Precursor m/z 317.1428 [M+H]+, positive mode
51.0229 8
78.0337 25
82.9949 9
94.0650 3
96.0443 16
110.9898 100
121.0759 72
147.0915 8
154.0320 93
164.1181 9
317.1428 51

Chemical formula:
C16H20N4OS
Can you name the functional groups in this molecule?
amide, tertiary amine, pyridine, piperazine, thiophene
Candidate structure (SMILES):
c1ccc(N2CCN(CCNC(=O)c3cccs3)CC2)nc1
Instrument:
Orbitrap ID-X, MSn scans merged into one pseudo-MS2
Which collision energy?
NCE 20/30/40/60 merged
